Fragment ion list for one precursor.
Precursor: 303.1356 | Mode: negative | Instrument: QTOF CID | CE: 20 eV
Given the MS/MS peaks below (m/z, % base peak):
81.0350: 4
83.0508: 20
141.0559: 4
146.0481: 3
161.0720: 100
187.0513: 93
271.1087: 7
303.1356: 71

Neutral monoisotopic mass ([M-H]-): 303.1356 + 1.0073 = 304.1429 Da
Formula: C16H20N2O4, +1.9 ppm, RDBE 8 (one of 29 candidates at 10 ppm).
Can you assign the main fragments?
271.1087 C15H15N2O3-, loss of methanol (CH4O)
187.0513 C10H7N2O2-, loss of C6H12O2
161.0720 C9H9N2O-, loss of C7H10O3
141.0559 C7H9O3-, loss of C9H10N2O
83.0508 C5H7O-, loss of C11H12N2O3
81.0350 C5H5O-, loss of C11H14N2O3
Which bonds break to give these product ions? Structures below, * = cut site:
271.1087 *C(=O)CCCCC(=O)Nc1cccc2c1CN(C)C2=O
187.0513 *C(=O)Nc1cccc2c1CN(C)C2=O
161.0720 *Nc1cccc2c1CN(C)C2=O
141.0559 *C(=O)CCCCC(=O)OC
The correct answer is methyl 5-[(2-methyl-1-oxo-2,3-dihydro-1H-isoindol-4-yl)carbamoyl]pentanoate, C16H20N2O4, SMILES COC(=O)CCCCC(=O)Nc1cccc2c1CN(C)C2=O.
